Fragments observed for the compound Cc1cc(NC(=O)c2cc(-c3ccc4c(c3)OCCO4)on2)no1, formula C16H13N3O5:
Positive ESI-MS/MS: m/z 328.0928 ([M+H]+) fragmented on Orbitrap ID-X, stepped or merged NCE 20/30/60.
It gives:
+++ [over 30%]	125.0344 [C5H5N2O2+], 163.0387, 248.0552, 328.0928 [C16H14N3O5+]
++ [5 to 30%]	56.0128, 69.0444 [C3H5N2+], 69.9920, 83.0237 [C3H3N2O+], 91.0538 [C7H7+], 107.0123 [C6H3O2+], 118.0647, 146.0596 [C9H8NO+], 148.0389 [C8H6NO2+], 156.0439 [C10H6NO+], 174.0547 [C10H8NO2+]
+ [up to 5%]	82.0284 [C4H4NO+]
